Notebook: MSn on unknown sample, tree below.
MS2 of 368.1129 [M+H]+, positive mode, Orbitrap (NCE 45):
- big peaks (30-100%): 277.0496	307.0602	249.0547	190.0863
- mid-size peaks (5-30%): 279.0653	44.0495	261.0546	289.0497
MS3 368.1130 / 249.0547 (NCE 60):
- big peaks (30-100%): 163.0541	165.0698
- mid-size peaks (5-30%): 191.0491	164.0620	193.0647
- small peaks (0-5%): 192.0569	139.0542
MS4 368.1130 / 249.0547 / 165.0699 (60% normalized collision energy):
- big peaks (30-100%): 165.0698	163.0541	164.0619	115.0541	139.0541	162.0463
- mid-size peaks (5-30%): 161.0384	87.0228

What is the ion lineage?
C20H18NO6+, minus C4H9NO3 gives C16H9O3+
MolecularFormula: C20H17NO6. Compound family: Alkaloids and derivatives > Phthalide isoquinolines. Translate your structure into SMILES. CN1CCc2cc3c(cc2C1C1OC(=O)c2c1ccc1c2OCO1)OCO3. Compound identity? bicuculline.
